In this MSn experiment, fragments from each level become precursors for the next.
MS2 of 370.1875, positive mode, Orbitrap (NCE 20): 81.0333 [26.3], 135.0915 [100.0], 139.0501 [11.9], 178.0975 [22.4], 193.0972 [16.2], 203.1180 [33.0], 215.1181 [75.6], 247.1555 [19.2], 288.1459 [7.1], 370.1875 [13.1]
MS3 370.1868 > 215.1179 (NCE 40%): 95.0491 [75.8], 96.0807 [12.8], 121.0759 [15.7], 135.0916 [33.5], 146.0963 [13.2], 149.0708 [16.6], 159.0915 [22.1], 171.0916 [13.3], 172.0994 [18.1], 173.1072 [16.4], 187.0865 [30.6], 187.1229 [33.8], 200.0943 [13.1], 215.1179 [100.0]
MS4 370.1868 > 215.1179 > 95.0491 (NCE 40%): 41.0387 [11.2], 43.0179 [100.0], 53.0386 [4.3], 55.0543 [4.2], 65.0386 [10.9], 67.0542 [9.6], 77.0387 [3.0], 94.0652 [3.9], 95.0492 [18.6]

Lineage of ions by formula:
C19H24N5O3+ -(C6H9N3O2)-> C13H15N2O+ -(C7H8N2)-> C6H7O+
ADDUCT: [M+H]+
FORMULA: C19H23N5O3
SMILES: c12c(c(CN(Cc3ccco3)C(=O)c3cn(C)nc3OC)nn1C)CCC2
